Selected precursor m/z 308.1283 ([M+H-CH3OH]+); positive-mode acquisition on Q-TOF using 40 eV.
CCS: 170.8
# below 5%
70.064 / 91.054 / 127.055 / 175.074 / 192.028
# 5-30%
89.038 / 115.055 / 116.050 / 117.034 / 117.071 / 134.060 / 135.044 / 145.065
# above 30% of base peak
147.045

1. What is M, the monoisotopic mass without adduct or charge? 339.1471
2. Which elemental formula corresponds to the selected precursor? C19H18NO3+
3. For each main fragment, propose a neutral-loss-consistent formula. 147.045 C9H7O2+, 145.065 C10H9O+, 134.060 C8H8NO+, 117.071 C9H9+, 115.055 C9H7+
4. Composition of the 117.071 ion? C9H9+
5. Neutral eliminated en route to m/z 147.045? C10H11NO
6. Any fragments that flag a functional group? 91.054 = benzyl/tropylium
7. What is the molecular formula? C20H21NO4
8. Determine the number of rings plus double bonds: 11
9. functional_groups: amide; methoxy; benzene ring
10. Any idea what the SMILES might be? O1COc2cc(C3(CNC(=O)c4ccccc4COC)CC3)ccc21
